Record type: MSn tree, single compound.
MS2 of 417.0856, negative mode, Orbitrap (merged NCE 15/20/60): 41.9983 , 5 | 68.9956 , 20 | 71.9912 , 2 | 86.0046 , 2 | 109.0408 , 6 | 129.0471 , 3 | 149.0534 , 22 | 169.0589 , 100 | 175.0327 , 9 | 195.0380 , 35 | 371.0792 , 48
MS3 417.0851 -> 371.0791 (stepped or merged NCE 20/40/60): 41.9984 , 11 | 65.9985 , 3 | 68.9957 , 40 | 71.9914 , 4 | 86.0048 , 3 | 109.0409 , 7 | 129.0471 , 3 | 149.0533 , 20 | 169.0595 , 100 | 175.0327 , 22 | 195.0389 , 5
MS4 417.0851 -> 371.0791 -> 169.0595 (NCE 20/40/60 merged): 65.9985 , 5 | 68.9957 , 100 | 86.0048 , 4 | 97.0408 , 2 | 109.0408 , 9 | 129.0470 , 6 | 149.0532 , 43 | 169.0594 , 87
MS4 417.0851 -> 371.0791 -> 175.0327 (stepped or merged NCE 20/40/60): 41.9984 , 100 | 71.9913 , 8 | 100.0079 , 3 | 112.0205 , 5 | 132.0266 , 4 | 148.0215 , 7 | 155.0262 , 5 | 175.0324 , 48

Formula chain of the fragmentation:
C16H16F3N4O4S- -(CH2O2)-> C15H14F3N4O2S- -(C10H6N2OS)-> C5H8F3N2O-
C16H16F3N4O4S- -(CH2O2)-> C15H14F3N4O2S- -(C9H9FN2S)-> C6H5F2N2O2-
{"adduct": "[M+HCOO]-", "formula": "C15H15F3N4O2S", "smiles": "CC(NC(=O)Nc1csnc1-c1ccccc1)C(=O)NCC(F)(F)F", "name": "2-{[(3-phenyl-1,2-thiazol-4-yl)carbamoyl]amino}-N-(2,2,2-trifluoroethyl)propanamide"}
